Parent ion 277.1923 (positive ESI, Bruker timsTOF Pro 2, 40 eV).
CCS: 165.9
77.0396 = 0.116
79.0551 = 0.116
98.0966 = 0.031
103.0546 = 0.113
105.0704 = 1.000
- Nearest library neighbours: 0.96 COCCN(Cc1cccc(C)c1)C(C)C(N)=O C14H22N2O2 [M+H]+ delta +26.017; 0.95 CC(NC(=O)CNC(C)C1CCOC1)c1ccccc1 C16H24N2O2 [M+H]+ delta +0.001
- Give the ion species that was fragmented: [M+H]+
- Neutral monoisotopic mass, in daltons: 276.1838
- Candidate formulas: C13H25FN2O3 (+0.4 ppm), C9H24N8S (+2.0 ppm), C16H24N2O2 (+4.5 ppm), C13H28N2O2S (-7.7 ppm), C11H22F2N6 (-8.6 ppm); 8 CHNOPSFCl formulas within 10 ppm
- Anyone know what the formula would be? C16H24N2O2
- RDBE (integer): 6
- List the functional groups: amide; primary amine; benzene ring; piperidine
- Canonical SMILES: CC1CC(N)CCN1C(=O)COCCc1ccccc1
